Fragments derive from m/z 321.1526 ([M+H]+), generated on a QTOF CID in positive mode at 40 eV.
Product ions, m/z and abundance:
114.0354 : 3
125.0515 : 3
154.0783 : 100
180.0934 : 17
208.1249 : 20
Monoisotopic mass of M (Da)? 320.1449
What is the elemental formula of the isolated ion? C16H19F2N4O+
Key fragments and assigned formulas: 208.1249 C11H15FN3+; 180.0934 C9H11FN3+; 114.0354 C5H5FNO+
Suggest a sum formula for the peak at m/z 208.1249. C11H15FN3+
Which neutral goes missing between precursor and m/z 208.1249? C5H4FNO
Which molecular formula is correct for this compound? C16H18F2N4O
Rings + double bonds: 9
Can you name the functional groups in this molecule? pyridine; piperidine; pyrimidine; aryl fluoride
Propose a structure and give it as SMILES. CCc1ncnc(N2CCC(Oc3ncccc3F)CC2)c1F
